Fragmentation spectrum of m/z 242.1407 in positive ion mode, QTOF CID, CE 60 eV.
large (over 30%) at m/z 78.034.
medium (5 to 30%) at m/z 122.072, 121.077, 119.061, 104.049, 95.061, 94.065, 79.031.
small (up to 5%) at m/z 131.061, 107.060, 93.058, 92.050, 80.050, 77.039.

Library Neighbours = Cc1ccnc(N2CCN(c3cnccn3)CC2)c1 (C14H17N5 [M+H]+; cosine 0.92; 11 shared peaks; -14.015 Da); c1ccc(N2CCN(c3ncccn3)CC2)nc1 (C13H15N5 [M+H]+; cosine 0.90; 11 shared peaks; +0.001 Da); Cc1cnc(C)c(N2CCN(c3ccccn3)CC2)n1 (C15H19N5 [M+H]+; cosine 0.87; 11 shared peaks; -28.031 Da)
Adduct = [M+H]+
Formula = C13H15N5
Fragments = 131.061 C8H7N2+, 122.072 C6H8N3+, 121.077 C7H9N2+, 119.061 C7H7N2+, 104.049 C7H6N+, 95.061 C5H7N2+, 79.031 C4H3N2+, 78.034 C5H4N+
Groups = pyridine, piperazine
Name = 2-[4-(pyridin-2-yl)piperazin-1-yl]pyrazine
Smiles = c1ccc(N2CCN(c3cnccn3)CC2)nc1
